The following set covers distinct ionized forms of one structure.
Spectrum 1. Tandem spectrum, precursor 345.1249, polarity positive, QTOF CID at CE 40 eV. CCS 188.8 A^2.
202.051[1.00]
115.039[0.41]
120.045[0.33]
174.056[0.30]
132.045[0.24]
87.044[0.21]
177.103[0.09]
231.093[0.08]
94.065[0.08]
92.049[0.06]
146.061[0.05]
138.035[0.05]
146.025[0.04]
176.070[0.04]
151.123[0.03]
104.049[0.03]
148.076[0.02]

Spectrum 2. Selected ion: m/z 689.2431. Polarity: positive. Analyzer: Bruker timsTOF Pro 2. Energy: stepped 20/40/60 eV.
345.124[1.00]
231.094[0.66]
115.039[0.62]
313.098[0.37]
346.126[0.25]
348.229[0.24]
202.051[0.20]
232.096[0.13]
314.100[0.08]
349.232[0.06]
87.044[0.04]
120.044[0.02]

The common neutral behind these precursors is 344.1176 from 345.1249 as [M+H]+, 344.1179 from 689.2431 as [2M+H]+.
- From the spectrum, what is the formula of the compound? C18H17FN2O4
- Fragmentation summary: from the [M+H]+ precursor, 231.093 C13H12FN2O+; 132.045 C8H6NO+; 120.045 C7H6NO+; 115.039 C5H7O3+; 87.044 C4H7O2+
- Structure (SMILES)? COC(=O)CCC(=O)Nc1cccc(C(=O)Nc2cccc(F)c2)c1
